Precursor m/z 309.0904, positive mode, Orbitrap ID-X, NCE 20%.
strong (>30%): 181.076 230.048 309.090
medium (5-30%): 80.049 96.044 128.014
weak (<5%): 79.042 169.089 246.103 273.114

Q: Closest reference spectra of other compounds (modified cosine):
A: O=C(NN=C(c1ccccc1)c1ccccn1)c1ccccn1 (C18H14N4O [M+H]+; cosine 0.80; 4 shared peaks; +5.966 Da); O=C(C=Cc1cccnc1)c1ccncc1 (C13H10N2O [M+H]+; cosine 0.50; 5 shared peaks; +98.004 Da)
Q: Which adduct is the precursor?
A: [M+H]+
Q: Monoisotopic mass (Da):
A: 308.0829
Q: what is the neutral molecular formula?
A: C17H13ClN4
Q: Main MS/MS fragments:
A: 273.114 C17H13N4+, 230.048 C12H9ClN3+, 181.076 C12H9N2+, 128.014 C5H5ClN2+, 80.049 C5H6N+
Q: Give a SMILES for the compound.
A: Clc1ccc(NN=C(c2ccccc2)c2ccccn2)nc1
Q: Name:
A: JIB 04
